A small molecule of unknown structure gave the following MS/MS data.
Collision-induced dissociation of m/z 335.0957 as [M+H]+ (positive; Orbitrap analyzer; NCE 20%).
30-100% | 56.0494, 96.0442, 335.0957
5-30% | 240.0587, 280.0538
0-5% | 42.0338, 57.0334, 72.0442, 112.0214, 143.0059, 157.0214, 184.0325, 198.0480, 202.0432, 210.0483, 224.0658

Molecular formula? C17H16ClFN2O2
Q: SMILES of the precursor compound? O=C(CCc1ccc(F)c(Cl)c1)N1CC(Oc2ccncc2)C1
